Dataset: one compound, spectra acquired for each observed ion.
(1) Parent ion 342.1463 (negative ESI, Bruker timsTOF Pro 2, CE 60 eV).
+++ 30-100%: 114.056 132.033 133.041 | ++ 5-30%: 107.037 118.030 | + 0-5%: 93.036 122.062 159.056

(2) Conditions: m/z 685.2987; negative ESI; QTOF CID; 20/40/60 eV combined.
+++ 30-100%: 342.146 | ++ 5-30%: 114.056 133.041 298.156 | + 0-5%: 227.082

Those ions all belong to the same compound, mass 343.1536 from 342.1463 as [M-H]-; 343.1530 from 685.2987 as [2M-H]-.
What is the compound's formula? C18H21N3O4. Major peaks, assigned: from the [M-H]- precursor, 133.041 C7H5N2O-; 132.033 C7H4N2O-; 118.030 C7H4NO-; 114.056 C5H8NO2-; 93.036 C6H5O-. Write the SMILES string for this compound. O=C(O)C1CCCN1C(=O)C1CCN(c2nc3ccccc3o2)CC1.
